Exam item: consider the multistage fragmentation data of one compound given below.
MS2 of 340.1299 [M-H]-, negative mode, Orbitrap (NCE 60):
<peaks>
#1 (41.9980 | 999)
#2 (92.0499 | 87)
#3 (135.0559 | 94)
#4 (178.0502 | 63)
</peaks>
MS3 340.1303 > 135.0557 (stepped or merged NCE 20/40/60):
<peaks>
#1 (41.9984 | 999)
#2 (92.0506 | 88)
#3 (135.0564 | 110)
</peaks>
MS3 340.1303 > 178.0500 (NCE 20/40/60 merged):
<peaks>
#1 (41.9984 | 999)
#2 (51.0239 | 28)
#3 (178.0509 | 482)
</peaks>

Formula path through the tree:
C18H18N3O4- -(C11H11NO3)-> C7H7N2O-
C18H18N3O4- -(C9H10N2O)-> C9H8NO3-
1. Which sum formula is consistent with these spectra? C18H19N3O4
2. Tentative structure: Cc1ccc(C(=O)NCCNC(=O)c2ccc3c(c2)OCCO3)cn1
